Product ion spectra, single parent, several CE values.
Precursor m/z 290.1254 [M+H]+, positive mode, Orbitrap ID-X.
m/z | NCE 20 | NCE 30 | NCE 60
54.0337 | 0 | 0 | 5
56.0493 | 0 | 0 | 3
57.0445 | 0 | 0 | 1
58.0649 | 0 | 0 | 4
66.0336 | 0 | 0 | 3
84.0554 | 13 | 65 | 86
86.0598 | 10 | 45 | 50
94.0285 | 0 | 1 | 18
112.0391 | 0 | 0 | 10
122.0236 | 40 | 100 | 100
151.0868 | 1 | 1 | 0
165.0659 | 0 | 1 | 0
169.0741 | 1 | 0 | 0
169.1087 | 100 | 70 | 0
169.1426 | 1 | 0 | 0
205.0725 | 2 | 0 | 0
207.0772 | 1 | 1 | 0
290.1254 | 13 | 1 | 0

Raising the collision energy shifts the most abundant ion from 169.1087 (C7H13N4O+) to 122.0236 (C6H4NO2+).
MolecularFormula: C13H15N5O3. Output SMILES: Cn1ncnc1C1COCCN1C(=O)c1ccc(=O)[nH]c1.
